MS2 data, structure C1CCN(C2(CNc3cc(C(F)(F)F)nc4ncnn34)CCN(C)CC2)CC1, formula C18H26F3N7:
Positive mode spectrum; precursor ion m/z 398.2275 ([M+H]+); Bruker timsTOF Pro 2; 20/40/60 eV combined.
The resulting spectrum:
mz | 82.0651 | 86.0964 | 94.0656 | 95.0736 | 96.0796 | 108.0815 | 110.0973 | 204.0491 | 268.0801 | 270.0959 | 313.1383 | 398.2267
Abund | 5 | 3 | 4 | 4 | 3 | 4 | 46 | 4 | 18 | 22 | 100 | 40
Collision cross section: 193.3
